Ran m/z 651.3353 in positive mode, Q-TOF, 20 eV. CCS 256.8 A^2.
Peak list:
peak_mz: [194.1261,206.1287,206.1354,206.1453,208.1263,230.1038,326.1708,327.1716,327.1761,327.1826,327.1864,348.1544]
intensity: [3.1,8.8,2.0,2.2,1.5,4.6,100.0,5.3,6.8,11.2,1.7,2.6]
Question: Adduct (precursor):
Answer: [2M+H]+
Question: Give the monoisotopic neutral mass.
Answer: 325.1651
Question: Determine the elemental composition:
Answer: C16H19N7O
Question: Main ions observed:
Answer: 326.1708 C16H20N7O+; 230.1038 C11H12N5O+; 206.1287 C11H16N3O+
Question: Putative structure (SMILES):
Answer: Cc1c(C2C(CNc3nccnc3C#N)CC(=O)N2C)cnn1C
